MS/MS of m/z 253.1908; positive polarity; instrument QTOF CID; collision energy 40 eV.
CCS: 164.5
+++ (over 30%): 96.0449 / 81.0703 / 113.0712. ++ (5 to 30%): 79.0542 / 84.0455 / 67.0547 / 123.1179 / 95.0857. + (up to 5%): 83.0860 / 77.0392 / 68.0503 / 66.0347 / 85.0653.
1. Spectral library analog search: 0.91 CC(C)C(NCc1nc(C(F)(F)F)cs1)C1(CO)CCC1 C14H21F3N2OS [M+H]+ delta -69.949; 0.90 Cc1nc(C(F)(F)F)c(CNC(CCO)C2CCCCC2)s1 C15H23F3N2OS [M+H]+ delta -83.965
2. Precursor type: [M+H]+
3. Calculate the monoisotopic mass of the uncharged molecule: 252.1838
4. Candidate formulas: C14H24N2O2 (-1.0 ppm), C11H25FN2O3 (-5.5 ppm), C12H23F3N2 (+8.7 ppm), C10H20N8 (+9.6 ppm); 7 CHNOPSFCl formulas within 10 ppm
5. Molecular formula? C14H24N2O2
6. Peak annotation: 123.1179 C9H15+; 113.0712 C5H9N2O+; 96.0449 C5H6NO+; 95.0857 C7H11+; 84.0455 C4H6NO+; 81.0703 C6H9+; 79.0542 C6H7+; 67.0547 C5H7+
7. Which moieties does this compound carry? alcohol, secondary amine
8. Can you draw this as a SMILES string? Cc1cc(CNC(C)(CO)C2CCCCC2)on1
